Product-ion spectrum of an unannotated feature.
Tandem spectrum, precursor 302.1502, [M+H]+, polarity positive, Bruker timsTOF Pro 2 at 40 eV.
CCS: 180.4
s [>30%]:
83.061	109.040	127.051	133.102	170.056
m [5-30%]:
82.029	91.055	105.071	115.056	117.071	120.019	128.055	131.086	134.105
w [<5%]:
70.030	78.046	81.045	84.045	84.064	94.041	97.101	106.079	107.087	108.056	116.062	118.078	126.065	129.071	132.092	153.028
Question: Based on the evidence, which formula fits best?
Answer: C16H19N3O3
Question: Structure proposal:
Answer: Cc1cc(C)cc(C(C)NC(=O)c2c(C(=O)O)cnn2C)c1
